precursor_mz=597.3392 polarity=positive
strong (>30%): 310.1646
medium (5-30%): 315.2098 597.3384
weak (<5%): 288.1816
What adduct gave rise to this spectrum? [2M+Na]+. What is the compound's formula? C15H21N5O. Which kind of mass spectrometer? Bruker timsTOF Pro 2. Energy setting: 20 eV. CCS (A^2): 241.6.
